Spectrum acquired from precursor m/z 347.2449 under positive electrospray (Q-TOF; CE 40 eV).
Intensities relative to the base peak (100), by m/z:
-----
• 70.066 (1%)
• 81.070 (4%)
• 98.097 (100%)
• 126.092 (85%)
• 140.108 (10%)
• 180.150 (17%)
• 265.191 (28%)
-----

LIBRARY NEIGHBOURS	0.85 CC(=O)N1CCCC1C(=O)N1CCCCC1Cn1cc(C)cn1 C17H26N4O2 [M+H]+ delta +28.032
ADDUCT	[M+H]+
CANDIDATE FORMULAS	C16H31FN4O3 (-1.1 ppm), C19H30N4O2 (+2.2 ppm), C14H28F2N8 (-8.3 ppm); 18 CHNOPSFCl formulas within 10 ppm
FORMULA	C19H30N4O2
FRAGMENTS	265.191 C15H25N2O2+; 126.092 C7H12NO+; 98.097 C6H12N+
RDBE	7
SMILES	C(C1CCCCN1C(=O)C(NC(C)=O)C1CCCC1)n1cc(C)cn1
